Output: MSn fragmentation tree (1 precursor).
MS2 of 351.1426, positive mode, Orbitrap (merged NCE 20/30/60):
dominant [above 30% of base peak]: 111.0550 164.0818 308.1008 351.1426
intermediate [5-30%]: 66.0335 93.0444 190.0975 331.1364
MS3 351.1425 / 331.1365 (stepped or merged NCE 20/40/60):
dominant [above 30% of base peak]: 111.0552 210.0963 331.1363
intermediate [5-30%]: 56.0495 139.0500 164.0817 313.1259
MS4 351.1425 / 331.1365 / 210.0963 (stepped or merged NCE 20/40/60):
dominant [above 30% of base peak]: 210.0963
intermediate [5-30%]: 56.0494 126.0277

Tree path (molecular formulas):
C17H18F3N4O+, minus FH gives C17H17F2N4O+, minus C6H5N2O gives C11H12F2N2+
- Which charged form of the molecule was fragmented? [M+H]+
- what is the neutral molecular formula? C17H17F3N4O
- Top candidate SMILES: Cc1cncc(C(=O)N2CCN(c3cccc(C(F)(F)F)c3)CC2)n1
